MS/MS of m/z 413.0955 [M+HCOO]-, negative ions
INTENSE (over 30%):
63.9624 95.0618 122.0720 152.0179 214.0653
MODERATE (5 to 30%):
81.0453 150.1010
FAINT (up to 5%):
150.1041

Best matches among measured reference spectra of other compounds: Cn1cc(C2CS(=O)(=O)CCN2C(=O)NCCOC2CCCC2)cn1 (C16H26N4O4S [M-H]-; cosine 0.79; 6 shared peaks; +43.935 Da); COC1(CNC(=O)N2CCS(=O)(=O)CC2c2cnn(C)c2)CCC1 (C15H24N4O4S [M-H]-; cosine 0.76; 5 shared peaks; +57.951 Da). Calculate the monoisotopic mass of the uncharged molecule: 368.0977. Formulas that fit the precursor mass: C15H20N4O3S2 (-1.0 ppm), C10H12F4N8O3 (+1.2 ppm), C11H20ClF3N2O6 (+3.0 ppm), C20H17ClF4 (+4.9 ppm); 140 CHNOPSFCl formulas within 10 ppm. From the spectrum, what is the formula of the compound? C15H20N4O3S2. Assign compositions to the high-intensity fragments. 214.0653 C8H12N3O2S-; 152.0179 C7H6NOS-; 122.0720 C6H8N3-. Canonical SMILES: Cn1cc(C2CS(=O)(=O)CCN2C(=O)NCCc2ccsc2)cn1. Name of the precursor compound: 3-(1-methyl-1H-pyrazol-4-yl)-1,1-dioxo-N-[2-(thiophen-3-yl)ethyl]-1lambda6-thiomorpholine-4-carboxamide. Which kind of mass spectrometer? Bruker timsTOF Pro 2. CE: 40 eV. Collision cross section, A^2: 192.6.
